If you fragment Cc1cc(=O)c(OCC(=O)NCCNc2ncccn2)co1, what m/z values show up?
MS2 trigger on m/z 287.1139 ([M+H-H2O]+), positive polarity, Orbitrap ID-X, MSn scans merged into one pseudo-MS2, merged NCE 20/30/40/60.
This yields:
{"peaks": [[56.0494, 10, "C3H6N+"], [79.0290, 3, "C4H3N2+"], [80.0492, 3], [81.0446, 10, "C4H5N2+"], [93.0446, 3, "C5H5N2+"], [95.0601, 3], [97.0395, 14, "C4H5N2O+"], [108.0555, 11, "C5H6N3+"], [122.0711, 24, "C6H8N3+"], [134.0585, 3], [134.0711, 15], [147.0663, 5, "C7H7N4+"], [159.0552, 3], [161.0821, 100, "C8H9N4+"], [162.0900, 10, "C8H10N4+"], [287.1145, 35, "C14H15N4O3+"]]}
